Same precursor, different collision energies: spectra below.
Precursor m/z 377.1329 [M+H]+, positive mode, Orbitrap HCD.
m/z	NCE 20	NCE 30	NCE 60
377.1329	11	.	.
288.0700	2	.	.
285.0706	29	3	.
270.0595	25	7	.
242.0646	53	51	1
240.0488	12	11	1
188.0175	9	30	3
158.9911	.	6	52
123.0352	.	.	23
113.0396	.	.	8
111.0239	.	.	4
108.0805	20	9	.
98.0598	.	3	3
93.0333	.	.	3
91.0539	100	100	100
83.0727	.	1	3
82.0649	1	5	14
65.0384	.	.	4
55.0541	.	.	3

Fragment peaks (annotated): 285.0706 C12H14FN2O3S+, 270.0595 C12H13FNO3S+, 242.0646 C11H13FNO2S+, 240.0488 C11H11FNO2S+, 188.0175 C7H7FNO2S+, 158.9911 C6H4FO2S+, 108.0805 C7H10N+, 91.0539 C7H7+
Which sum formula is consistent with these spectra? C19H21FN2O3S
Translate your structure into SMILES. C1CC(C(=O)NCc2ccccc2)CCN1S(=O)(=O)c1ccccc1F
